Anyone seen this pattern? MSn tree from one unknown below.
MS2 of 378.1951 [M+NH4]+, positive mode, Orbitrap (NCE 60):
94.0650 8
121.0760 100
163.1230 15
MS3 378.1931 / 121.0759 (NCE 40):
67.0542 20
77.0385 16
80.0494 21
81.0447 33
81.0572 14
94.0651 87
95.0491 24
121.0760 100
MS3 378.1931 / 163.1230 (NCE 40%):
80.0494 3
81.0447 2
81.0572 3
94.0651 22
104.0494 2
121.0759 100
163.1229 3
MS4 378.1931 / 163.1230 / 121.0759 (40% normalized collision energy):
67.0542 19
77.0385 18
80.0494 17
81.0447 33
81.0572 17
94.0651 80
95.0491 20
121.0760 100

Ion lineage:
C18H28N5O2S+, minus C11H19N3O2S gives C7H9N2+
1. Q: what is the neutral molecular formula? C18H24N4O2S
2. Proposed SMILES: CC(C)(c1ccccc1)c1nnc(NC(=O)N2CCCC(CO)C2)s1
